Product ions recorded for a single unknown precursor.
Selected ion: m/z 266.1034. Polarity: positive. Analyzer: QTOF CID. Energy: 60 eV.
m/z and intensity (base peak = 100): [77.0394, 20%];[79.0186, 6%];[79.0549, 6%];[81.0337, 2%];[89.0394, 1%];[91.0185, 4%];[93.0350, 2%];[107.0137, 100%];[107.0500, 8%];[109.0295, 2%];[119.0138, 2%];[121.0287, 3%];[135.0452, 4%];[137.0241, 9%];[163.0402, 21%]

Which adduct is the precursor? [M+H]+
Molecule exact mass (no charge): 265.0950
Molecular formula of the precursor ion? C13H16NO5+
Peak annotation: 163.0402 C9H7O3+, 137.0241 C7H5O3+, 135.0452 C8H7O2+, 107.0500 C7H7O+, 107.0137 C6H3O2+, 79.0549 C6H7+, 79.0186 C5H3O+, 77.0394 C6H5+
Determine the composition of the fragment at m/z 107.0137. C6H3O2+
Mass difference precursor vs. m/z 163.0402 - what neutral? C4H9NO2
Substructure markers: 77.0394 = phenyl
Neutral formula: C13H15NO5
What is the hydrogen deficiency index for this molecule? 7
Functional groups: carboxylic acid; amide; benzene ring
Propose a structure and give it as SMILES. CC(CNC(=O)c1cccc2c1OCCO2)C(=O)O
